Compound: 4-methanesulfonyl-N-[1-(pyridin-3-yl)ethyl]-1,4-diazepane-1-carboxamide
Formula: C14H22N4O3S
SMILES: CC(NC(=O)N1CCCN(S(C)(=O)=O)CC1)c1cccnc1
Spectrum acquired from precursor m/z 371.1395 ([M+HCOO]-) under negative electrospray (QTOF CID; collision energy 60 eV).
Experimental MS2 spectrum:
strong (>30%): 78.986 [CH3O2S-] 93.997 [CH4NO2S-] 120.012 [C3H6NO2S-]
medium (5-30%): 63.964 [O2S-] 78.973 [HNO2S-] 83.062 [C4H7N2-] 105.996 [C2H4NO2S-] 147.022 [C4H7N2O2S-] 177.071
weak (<5%): 77.979 [CH2O2S-] 147.027 178.067
CCS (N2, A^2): 182.2
